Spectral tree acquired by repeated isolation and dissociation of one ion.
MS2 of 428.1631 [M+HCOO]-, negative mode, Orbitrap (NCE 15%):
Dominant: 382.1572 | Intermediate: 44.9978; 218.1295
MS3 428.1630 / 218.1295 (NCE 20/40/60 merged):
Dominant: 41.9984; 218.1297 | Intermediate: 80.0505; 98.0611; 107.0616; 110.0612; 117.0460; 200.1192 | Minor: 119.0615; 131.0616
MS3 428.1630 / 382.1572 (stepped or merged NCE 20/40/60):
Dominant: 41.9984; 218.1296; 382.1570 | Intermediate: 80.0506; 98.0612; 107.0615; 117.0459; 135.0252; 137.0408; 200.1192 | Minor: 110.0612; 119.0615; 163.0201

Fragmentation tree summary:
C22H23FN3O5-, minus C10H7FO4 gives C12H16N3O-
C22H23FN3O5-, minus CH2O2 gives C21H21FN3O3-
formula	C21H22FN3O3
smiles	NC(=O)C1CCN(c2ccccc2NC(=O)C2Cc3cc(F)ccc3O2)CC1
